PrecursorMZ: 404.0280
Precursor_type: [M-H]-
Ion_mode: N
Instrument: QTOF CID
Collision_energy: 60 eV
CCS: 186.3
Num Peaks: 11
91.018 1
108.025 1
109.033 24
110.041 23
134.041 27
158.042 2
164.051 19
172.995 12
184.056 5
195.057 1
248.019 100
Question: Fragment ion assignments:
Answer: 248.019 C12H7FNO2S-; 110.041 C6H5FN-
Question: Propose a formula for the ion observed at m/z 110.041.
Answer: C6H5FN-
Question: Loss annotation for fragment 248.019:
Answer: C6H5ClN2O
Question: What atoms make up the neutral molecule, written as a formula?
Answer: C18H13ClFN3O3S
Question: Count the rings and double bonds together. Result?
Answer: 13
Question: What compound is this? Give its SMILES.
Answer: c1cc(S(=O)(=O)Nc2ccc(F)cc2)cc(C(=O)Nc2cccnc2)c1Cl
Question: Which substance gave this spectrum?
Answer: 2-chloro-5-[(4-fluorophenyl)sulfamoyl]-N-(pyridin-3-yl)benzamide
